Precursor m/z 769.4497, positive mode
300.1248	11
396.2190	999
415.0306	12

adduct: [2M+Na]+
formula: C19H35NO4S
smiles: CC(COC1CCCC1)CS(=O)(=O)NC1CCOC2(CCCCC2)C1
instrument: Bruker timsTOF Pro 2
collision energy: 60 eV
ccs: 280.2
